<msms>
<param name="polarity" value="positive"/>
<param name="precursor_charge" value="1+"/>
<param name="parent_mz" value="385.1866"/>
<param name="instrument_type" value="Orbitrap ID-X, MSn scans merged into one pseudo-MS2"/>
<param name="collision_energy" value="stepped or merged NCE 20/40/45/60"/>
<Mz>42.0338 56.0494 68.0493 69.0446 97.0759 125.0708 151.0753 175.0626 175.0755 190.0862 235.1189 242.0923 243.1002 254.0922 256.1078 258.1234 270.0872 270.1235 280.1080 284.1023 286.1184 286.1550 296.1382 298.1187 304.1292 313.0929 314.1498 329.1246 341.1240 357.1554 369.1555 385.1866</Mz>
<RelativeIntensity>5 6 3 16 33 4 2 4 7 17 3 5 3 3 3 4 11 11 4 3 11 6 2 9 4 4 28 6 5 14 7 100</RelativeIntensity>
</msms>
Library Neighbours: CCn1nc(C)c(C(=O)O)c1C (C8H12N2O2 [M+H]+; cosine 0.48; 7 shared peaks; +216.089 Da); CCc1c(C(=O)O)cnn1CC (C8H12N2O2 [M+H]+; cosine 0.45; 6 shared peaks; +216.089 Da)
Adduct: [M+H]+
Neutral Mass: 384.1798
Formula: C20H24N4O4
Fragments: 369.1555 C19H21N4O4+, 357.1554 C18H21N4O4+, 341.1240 C17H17N4O4+, 329.1246 C16H17N4O4+, 235.1189 C11H15N4O2+
Neutral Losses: C2H4 (ethylene) to 357.1554
Class: Purines and purine derivatives
Groups: methoxy, benzene ring, imidazole, pyrimidine
Name: Istradefylline
Smiles: O=c1n(CC)c(=O)c2c(nc(C=Cc3ccc(OC)c(OC)c3)n2C)n1CC
